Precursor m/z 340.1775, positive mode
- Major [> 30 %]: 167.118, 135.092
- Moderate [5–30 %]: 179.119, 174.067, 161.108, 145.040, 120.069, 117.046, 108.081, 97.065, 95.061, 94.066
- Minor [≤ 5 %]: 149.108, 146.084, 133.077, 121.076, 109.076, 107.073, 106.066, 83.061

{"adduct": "[M+H]+", "neutral_mass": "339.1695", "formula": "C18H21N5O2", "fragments": "179.119 C10H15N2O+, 174.067 C9H8N3O+, 167.118 C9H15N2O+, 161.108 C10H13N2+, 145.040 C8H5N2O+, 135.092 C8H11N2+, 117.046 C7H5N2+, 95.061 C5H7N2+", "name": "5-cyano-6-methyl-N-{[(2R,3S)-2-(1-methyl-1H-pyrazol-4-yl)oxan-3-yl]methyl}pyridine-2-carboxamide", "smiles": "Cc1nc(C(=O)NCC2CCCOC2c2cnn(C)c2)ccc1C#N", "instrument": "Bruker timsTOF Pro 2", "collision_energy": "40 eV", "ccs": "190.3"}
